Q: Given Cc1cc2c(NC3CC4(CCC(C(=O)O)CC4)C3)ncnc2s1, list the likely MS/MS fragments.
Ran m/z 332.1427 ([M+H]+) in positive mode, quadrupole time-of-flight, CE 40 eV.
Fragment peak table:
# ABUNDANT [30-100%]
166.0444
# LESS ABUNDANT [5-30%]
79.0545 93.0702 121.1018 149.0175 192.0598 332.1433
# LOW ABUNDANCE [0-5%]
67.0547 77.0389 81.0700 91.0544 97.0652
